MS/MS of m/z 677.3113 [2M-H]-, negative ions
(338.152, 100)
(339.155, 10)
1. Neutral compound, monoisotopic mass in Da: 339.1583
2. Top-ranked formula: C19H21N3O3
3. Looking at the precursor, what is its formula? C38H41N6O6-
4. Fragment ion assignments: 338.152 C19H20N3O3-
5. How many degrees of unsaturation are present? 11
6. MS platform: Bruker timsTOF Pro 2
7. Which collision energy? 40 eV
8. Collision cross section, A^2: 263.6
